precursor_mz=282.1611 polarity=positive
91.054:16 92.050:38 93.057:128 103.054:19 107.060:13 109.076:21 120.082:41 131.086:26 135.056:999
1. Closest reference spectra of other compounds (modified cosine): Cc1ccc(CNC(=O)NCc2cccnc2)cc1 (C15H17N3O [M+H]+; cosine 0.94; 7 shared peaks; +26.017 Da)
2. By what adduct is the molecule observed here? [M+H]+
3. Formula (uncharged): C17H19N3O
4. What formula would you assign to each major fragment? 135.056 C7H7N2O+, 120.082 C8H10N+, 93.057 C6H7N+, 92.050 C6H6N+
5. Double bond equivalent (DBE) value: 10
6. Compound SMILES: O=C(NCc1cccnc1)NC1(c2ccccc2)CCC1
7. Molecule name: 3-(1-phenylcyclobutyl)-1-[(pyridin-3-yl)methyl]urea
8. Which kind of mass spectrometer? Bruker timsTOF Pro 2
9. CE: 40 eV
